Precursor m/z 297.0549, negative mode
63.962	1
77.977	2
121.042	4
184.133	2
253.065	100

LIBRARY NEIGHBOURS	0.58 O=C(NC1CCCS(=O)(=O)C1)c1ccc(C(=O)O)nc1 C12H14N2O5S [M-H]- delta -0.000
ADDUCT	[M-H]-
NEUTRAL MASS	298.0623
FORMULA	C12H14N2O5S
FRAGMENTS	253.065 C11H13N2O3S-, 121.042 C6H5N2O-
NEUTRAL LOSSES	CO2 (carbon dioxide) to 253.065
NAME	6-[(1,1-dioxo-1lambda6-thian-3-yl)carbamoyl]pyridine-2-carboxylic acid
SMILES	OC(=O)c1cccc(C(=O)NC2CCCS(=O)(=O)C2)n1
INSTRUMENT	Bruker timsTOF Pro 2
COLLISION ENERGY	20/40/60 eV combined
CCS	173.2
